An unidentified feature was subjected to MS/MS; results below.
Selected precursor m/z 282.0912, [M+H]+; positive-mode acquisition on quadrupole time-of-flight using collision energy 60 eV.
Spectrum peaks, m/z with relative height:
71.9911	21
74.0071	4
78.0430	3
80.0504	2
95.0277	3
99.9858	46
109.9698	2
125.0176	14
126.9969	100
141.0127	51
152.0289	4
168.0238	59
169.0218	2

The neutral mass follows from [M+H]+ as 282.0912 - 1.0073 = 281.0839 Da.
Accurate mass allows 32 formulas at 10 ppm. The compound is C12H15N3O3S (+1.8 ppm, 7 rings plus double bonds).
Proposed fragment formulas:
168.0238 C6H6N3OS+, loss of C6H10O2
152.0289 C6H6N3S+, loss of C6H10O3
Candidate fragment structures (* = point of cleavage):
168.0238 *n1cnc2snc(C)c2c1=O
In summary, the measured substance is Cc1nsc2ncn(CC(O)C3(O)CCC3)c(=O)c12, of composition C12H15N3O3S.
